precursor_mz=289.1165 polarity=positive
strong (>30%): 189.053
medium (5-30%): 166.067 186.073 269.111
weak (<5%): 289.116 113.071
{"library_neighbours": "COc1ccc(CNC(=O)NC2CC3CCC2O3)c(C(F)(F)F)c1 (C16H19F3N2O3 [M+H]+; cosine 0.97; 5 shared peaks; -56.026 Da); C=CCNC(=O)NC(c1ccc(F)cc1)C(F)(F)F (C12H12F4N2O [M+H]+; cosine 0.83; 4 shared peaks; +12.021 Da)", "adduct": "[M+H]+", "formula": "C13H15F3N2O2", "precursor_ion": "C13H16F3N2O2+", "fragments": "269.111 C13H15F2N2O2+; 189.053 C9H8F3O+", "neutral_losses": "FH (hydrogen fluoride) to 269.111", "rdbe": "6", "smiles": "c1(CNC(=O)NC2CC2)ccc(OC)cc1C(F)(F)F", "instrument": "Bruker timsTOF Pro 2", "collision_energy": "20 eV", "ccs": "158.5"}
